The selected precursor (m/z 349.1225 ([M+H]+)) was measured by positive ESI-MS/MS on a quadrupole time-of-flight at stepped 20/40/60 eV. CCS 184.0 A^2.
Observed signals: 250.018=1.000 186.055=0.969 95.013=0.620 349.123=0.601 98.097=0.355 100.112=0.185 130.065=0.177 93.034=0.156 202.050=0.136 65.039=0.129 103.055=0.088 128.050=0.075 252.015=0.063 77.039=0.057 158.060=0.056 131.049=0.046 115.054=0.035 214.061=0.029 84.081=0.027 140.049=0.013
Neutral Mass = 348.1144
Precursor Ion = C17H21N2O4S+
Fragments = 250.018 C11H8NO4S+; 186.055 C11H8NO2+; 158.060 C10H8NO+; 100.112 C6H14N+; 98.097 C6H12N+; 95.013 C5H3O2+; 77.039 C6H5+; 65.039 C5H5+
Diagnostic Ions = 84.081 = tetrahydropyridinium (piperidine type); 77.039 = phenyl
Formula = C17H20N2O4S
Rdbe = 9
Groups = amide; sulfonamide; benzene ring; piperidine; furan
Name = N-{4-[(4-methylpiperidin-1-yl)sulfonyl]phenyl}furan-2-carboxamide
Smiles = CC1CCN(S(=O)(=O)c2ccc(NC(=O)c3ccco3)cc2)CC1
